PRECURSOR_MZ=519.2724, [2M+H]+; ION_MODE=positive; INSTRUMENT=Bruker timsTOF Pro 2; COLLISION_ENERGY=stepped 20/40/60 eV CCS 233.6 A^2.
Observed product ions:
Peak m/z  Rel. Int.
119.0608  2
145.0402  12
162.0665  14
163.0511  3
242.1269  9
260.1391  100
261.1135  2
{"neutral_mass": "259.1321", "precursor_ion": "C28H35N6O4+", "fragments": "260.1391 C14H18N3O2+; 162.0665 C8H8N3O+; 145.0402 C8H5N2O+", "formula": "C14H17N3O2", "rdbe": "8", "groups": "amide, alcohol, benzene ring, imidazole", "smiles": "O=C(NC1CCCC(O)C1)c1ccc2[nH]cnc2c1"}
